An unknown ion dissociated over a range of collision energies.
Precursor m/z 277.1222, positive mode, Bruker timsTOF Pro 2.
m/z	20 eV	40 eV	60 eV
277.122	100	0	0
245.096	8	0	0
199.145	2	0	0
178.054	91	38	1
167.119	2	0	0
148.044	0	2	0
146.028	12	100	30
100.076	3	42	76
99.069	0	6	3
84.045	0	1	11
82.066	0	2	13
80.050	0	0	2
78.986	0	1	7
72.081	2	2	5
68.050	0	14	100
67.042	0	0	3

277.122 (C11H21N2O4S+) dominates at low energy and 68.050 (C4H6N+) at high energy.
Adduct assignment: [M+H]+. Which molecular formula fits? C11H20N2O4S. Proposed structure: COC1CC(C(=O)N2CCCC2)N(S(C)(=O)=O)C1.
